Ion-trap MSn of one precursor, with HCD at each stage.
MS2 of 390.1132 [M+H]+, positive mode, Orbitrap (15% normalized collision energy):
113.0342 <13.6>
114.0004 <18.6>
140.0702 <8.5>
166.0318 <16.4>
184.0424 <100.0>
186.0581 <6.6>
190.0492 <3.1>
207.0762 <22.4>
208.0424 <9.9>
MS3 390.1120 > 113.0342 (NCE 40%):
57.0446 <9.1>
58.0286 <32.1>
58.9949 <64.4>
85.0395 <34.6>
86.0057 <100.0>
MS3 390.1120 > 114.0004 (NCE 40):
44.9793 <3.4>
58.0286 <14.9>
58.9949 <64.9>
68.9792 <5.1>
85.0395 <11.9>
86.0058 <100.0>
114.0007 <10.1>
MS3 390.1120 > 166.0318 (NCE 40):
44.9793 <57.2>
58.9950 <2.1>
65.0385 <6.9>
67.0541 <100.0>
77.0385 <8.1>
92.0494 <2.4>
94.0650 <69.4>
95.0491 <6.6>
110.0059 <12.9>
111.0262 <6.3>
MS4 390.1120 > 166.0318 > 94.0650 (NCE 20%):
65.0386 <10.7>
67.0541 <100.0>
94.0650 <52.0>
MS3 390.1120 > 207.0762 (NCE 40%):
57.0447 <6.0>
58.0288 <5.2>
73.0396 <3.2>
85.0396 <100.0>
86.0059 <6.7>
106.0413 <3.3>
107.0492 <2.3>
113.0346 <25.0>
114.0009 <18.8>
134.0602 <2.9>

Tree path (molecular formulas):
C18H20N3O5S+ -(C14H15NO3S)-> C4H5N2O2+
C18H20N3O5S+ -(C14H16N2O4)-> C4H4NOS+
C18H20N3O5S+ -(C10H12N2O4)-> C8H8NOS+ -(C2OS)-> C6H8N+
C18H20N3O5S+ -(C8H9NO2S)-> C10H11N2O3+
formula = C18H19N3O5S
smiles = CC=CC1=C(C(=O)O)N2C(=O)C(NC(=O)C(N)c3ccc(O)cc3)C2SC1
name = Cefprozil
